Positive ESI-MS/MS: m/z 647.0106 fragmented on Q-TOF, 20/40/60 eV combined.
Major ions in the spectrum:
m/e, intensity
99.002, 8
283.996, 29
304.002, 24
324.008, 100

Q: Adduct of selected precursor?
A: [2M+H]+
Q: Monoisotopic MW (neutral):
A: 323.0010
Q: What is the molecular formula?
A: C10H8F3N3O2S2
Q: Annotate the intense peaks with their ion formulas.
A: 324.008 C10H9F3N3O2S2+; 283.996 C10H7FN3O2S2+
Q: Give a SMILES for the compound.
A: C(F)(F)(F)c1ccccc1S(=O)(=O)Nc1nnc(C)s1
